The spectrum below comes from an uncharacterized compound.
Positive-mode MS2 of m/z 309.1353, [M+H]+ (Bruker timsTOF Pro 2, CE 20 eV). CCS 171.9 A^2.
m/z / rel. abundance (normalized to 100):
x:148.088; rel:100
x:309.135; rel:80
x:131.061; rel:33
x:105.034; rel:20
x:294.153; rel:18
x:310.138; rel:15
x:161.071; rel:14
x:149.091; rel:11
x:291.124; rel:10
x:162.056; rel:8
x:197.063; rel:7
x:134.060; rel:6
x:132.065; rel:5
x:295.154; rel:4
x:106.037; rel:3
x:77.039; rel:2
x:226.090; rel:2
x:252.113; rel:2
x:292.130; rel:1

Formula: C17H16N4O2
Rdbe: 12
Smiles: O=C(CNC(=O)c1ccccc1)NCc1nc2ccccc2[nH]1
Name: N-[(1H-1,3-benzodiazol-2-yl)methyl]-2-(phenylformamido)acetamide
